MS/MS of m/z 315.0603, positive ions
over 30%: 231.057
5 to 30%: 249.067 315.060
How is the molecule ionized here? [M+H]+
Theoretical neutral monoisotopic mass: 314.0525
Write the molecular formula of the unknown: C16H11FN2O2S
Q: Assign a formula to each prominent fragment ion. 231.057 C12H8FN2O2+
Canonical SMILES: CC(=O)c1nn(-c2ccc(F)cc2)cc1C(=O)c1cccs1
Which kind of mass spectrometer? Orbitrap ID-X
Collision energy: 20% (normalized)
